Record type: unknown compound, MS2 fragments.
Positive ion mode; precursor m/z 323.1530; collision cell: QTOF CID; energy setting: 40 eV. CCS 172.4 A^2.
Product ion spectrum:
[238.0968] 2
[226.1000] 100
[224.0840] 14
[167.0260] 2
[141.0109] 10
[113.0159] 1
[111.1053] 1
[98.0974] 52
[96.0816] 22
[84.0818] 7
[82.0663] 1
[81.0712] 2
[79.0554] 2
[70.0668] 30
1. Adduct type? [M+H]+
2. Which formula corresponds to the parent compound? C17H23ClN2O2
3. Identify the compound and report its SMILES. O=C(CNC1CC1)N1CCCC(COc2ccccc2Cl)C1
4. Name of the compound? 1-{3-[(2-chlorophenoxy)methyl]piperidin-1-yl}-2-(cyclopropylamino)ethan-1-one
